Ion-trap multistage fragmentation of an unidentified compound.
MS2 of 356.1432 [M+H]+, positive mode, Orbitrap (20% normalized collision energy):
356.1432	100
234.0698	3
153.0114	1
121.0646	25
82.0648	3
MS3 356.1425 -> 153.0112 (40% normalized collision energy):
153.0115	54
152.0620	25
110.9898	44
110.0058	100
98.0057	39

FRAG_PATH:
C19H22N3O2S+ -(C13H17NO)-> C6H5N2OS+
formula: C19H21N3O2S
smiles: COc1cccc(CN2CCC(c3nnc(-c4ccsc4)o3)CC2)c1
